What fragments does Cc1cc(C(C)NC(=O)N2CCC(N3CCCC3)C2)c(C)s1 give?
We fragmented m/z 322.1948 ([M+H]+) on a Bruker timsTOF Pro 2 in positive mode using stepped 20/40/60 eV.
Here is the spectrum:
high	139.0588 [C8H11S+]; 184.1454 [C9H18N3O+]
mid	167.1192 [C9H15N2O+]; 111.0272 [C6H7S+]; 139.0880 [C7H11N2O+]; 322.1953 [C17H28N3OS+]; 124.0348 [C7H8S+]
low	210.1609 [C11H20N3O+]; 97.0116 [C5H5S+]; 105.0708 [C8H9+]; 124.1133 [C8H14N+]; 91.0550 [C7H7+]
CCS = 171.3
